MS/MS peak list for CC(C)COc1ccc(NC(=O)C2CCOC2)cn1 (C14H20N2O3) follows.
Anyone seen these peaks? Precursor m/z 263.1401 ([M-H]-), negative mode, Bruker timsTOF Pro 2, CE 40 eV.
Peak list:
- 107.025; 0.05 (C5H3N2O-)
- 108.034; 0.07 (C5H4N2O-)
- 135.020; 1.00 (C6H3N2O2-)
- 206.070; 0.06 (C10H10N2O3-)
Collision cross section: 172.7
